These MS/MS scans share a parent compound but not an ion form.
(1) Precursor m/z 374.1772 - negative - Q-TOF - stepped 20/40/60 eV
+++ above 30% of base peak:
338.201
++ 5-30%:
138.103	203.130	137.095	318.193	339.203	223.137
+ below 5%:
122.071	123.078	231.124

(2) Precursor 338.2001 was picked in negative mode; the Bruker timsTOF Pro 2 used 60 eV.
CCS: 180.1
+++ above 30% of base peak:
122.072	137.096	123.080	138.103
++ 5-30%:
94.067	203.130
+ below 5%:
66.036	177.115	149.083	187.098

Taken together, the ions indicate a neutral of 339.2078 from 374.1772 as [M+Cl]-, 339.2074 from 338.2001 as [M-H]-.
{"formula": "C16H26FN5O2", "fragments": "from the [M+Cl]- precursor, 338.201 C16H25FN5O2-, 318.193 C16H24N5O2-, 223.137 C11H16FN4-, 203.130 C11H15N4-, 138.103 C7H12N3-", "smiles": "CC(C)(C)c1nc(CN2CC(F)CC2C(=O)N2CCOCC2)n[nH]1"}
